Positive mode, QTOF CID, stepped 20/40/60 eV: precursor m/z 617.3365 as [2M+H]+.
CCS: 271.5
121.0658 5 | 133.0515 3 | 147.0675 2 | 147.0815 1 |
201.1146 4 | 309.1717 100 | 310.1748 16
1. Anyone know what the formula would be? C18H20N4O
2. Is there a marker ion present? 121.0658 = methoxybenzyl
3. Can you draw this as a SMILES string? c1(C#N)cnc(N2CCC(Cc3ccc(OC)cc3)CC2)cn1
